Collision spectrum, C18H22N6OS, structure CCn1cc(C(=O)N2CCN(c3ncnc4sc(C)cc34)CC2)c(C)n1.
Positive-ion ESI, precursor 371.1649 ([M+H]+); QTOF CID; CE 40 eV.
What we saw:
109.0405 (23, C5H5N2O+), 137.0718 (100, C7H9N2O+), 178.0979 (3, C9H12N3O+), 206.1295 (18, C11H16N3O+)
Collision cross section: 191.6
